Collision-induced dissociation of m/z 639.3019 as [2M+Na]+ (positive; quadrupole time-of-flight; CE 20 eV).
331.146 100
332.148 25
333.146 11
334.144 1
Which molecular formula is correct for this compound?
C16H24N2O2S
Looking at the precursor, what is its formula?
C32H48N4NaO4S2+
